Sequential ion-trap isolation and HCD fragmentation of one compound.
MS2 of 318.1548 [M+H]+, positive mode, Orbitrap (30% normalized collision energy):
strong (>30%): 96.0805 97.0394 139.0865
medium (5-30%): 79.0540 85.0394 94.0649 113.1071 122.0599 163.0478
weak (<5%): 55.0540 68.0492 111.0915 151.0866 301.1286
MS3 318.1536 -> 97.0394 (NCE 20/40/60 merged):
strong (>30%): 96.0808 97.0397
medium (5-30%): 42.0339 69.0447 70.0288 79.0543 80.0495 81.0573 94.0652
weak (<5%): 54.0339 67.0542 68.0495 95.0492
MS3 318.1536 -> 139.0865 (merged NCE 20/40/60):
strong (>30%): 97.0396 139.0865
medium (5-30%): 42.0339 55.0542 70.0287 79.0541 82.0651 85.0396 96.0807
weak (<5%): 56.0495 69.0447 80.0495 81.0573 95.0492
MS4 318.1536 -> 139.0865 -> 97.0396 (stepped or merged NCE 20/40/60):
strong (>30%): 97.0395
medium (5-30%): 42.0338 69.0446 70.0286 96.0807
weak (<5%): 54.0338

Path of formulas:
C13H19F3N5O+ -(C9H14F3N3)-> C4H5N2O+
C13H19F3N5O+ -(C6H8F3N3)-> C7H11N2O+ -(C3H6)-> C4H5N2O+
Question: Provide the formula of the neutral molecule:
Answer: C13H18F3N5O
Question: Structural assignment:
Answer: C(=O)(NCc1cc(C(F)(F)F)nn1C)N1CC2CCC2(N)C1
